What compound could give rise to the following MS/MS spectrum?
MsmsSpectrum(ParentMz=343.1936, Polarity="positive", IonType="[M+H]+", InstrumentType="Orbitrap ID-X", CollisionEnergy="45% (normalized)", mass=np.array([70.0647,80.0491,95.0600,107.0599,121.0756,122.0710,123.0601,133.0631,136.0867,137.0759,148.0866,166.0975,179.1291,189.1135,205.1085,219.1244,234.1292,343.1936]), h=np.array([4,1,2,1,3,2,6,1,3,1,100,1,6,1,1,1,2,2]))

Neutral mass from [M+H]+: 343.1936 - 1.0073 = 342.1863 Da.
Mass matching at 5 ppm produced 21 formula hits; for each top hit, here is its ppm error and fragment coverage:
C16H24F2N4O2 -1.2 ppm, 100%
C19H23FN4O +2.1 ppm, 100%
C11H22N10O3 -3.8 ppm, 95%
Fragment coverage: C19H23FN4O equals C16H24F2N4O2. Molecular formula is C19H23FN4O (+2.1 ppm, RDBE 10).
With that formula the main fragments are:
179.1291 C9H15N4+, loss of C10H9FO
148.0866 C8H10N3+, loss of C11H14FNO
136.0867 C7H10N3+, loss of C12H14FNO
123.0601 C8H8F+, loss of C11H16N4O
70.0647 C4H8N+, loss of C15H16FN3O
Fragment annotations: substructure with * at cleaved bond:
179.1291 *N(C)C1CN(c2ccc(C)nn2)C1
148.0866 *C1CN(c2ccc(C)nn2)C1
136.0867 *CN(C*)c1ccc(C)nn1
123.0601 *Cc1ccc(F)c(C)c1
It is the C19H23FN4O compound drawn as Cc1ccc(N2CC(N(C)C(=O)CCc3ccc(F)c(C)c3)C2)nn1.
